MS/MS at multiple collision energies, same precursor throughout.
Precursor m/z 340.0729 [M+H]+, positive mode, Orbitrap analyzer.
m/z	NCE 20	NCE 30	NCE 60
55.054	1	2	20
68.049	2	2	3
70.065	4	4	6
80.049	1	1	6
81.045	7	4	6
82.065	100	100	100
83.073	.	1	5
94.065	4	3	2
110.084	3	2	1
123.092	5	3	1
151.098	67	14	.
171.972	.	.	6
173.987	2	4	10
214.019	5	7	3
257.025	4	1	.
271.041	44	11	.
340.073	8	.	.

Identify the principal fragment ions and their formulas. 271.041 C12H13Cl2N2O+; 151.098 C7H11N4+; 82.065 C5H8N+; 55.054 C4H7+
Which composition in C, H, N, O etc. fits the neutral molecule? C14H15Cl2N5O
Deduced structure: O=C(CN1CCC(n2ccnn2)C1)Nc1ccc(Cl)cc1Cl
